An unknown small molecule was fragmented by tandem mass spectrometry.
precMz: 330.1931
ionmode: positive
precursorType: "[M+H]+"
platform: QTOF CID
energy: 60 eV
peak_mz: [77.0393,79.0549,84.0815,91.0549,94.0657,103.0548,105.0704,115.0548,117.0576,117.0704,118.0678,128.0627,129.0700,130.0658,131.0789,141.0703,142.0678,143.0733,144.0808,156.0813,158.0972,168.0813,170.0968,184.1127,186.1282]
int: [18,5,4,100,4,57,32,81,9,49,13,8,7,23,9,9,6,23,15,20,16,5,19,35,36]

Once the [M+H]+ adduct is accounted for, M = 330.1931 - 1.0073 = 329.1858 Da.
Within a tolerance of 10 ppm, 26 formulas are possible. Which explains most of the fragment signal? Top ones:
C14H24FN5O3 -1.5 ppm, 51%
C17H23N5O2 +2.0 ppm, 95%
C12H21F2N9 -9.0 ppm, 91%
C15H22F3N5 +9.4 ppm, 81%
Consensus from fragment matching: C17H23N5O2 (+2.0 ppm error, RDBE 9).
Subformula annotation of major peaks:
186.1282 C13H16N+, loss of C4H8N4O2
117.0704 C9H9+, loss of C8H15N5O2
115.0548 C9H7+, loss of C8H17N5O2
103.0548 C8H7+, loss of C9H17N5O2
91.0549 C7H7+, loss of C10H17N5O2; benzyl/tropylium
Fragment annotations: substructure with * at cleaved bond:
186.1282 *C1CCCN(CC(*)c2ccccc2)C1
103.0548 *CC(*)c1ccccc1
91.0549 *C(*)c1ccccc1
These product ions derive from COC(CN1CCCC(n2cnc(C(N)=O)n2)C1)c1ccccc1, molecular formula C17H23N5O2.
